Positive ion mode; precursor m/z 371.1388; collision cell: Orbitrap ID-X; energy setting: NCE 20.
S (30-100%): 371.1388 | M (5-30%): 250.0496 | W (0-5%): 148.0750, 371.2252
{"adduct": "[M+H-H2O]+", "neutral_mass": "388.1423", "candidate_formulas": "C23H20N2O4 (-0.6 ppm), C10H23Cl2FN10O (+0.9 ppm), C24H21FN2S (+2.9 ppm), C12H22F6N2O5 (-3.1 ppm), C12H23ClF2N6O4 (-4.2 ppm); 67 CHNOPSFCl formulas within 5 ppm", "formula": "C23H20N2O4", "precursor_ion": "C23H19N2O3+", "fragments": "250.0496 C15H8NO3+, 148.0750 C9H10NO+", "groups": "carboxylic acid, amide, benzene ring", "smiles": "c1ccc(C(=O)Nc2cccc(C(=O)N(CC)c3ccccc3)c2)c(C(=O)O)c1", "name": "2-({3-[(ETHYLANILINO)CARBONYL]ANILINO}CARBONYL)-BENZOIC ACID"}
